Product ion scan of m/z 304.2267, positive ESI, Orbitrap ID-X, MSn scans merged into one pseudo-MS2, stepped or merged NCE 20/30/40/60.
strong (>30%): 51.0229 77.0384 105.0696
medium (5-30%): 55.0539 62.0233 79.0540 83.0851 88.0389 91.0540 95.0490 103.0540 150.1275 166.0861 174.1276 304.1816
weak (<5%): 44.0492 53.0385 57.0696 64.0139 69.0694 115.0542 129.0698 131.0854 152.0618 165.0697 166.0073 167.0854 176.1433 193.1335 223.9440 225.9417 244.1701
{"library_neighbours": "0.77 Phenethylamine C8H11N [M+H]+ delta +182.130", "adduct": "[M+H]+", "formula": "C19H29NO2", "fragments": "166.0861 C9H12NO2+, 105.0696 C8H9+, 79.0540 C6H7+, 77.0384 C6H5+, 51.0229 C4H3+", "smiles": "CC1CCC(C(C)C)C(OC(=O)NC(C)c2ccccc2)C1"}
